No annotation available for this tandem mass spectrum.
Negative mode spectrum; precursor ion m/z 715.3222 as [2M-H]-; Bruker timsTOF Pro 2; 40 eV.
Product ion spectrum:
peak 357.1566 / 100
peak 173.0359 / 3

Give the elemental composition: C18H22N4O4
Structure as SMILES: CNC(=O)C12CCOCC1CN(C(=O)Cn1c(=O)[nH]c3ccccc31)C2
